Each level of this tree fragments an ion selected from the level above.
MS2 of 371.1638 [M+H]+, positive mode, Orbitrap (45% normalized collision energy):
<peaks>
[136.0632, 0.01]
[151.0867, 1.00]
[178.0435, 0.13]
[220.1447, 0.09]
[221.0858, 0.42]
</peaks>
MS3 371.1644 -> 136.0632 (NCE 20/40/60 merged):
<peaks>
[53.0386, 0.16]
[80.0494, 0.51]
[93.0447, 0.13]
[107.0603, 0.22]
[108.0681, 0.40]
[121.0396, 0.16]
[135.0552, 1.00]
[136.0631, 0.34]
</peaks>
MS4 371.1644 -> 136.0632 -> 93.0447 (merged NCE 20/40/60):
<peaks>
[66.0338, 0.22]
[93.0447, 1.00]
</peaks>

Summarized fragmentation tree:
C18H23N6OS+ -(C11H15N4S)-> C7H8N2O+ -(C2H3O)-> C5H5N2+
1. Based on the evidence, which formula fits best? C18H22N6OS
2. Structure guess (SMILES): N1(C(=O)c2cn[nH]c2C(C)(C)C)CCN(c2ncnc3sccc23)CC1
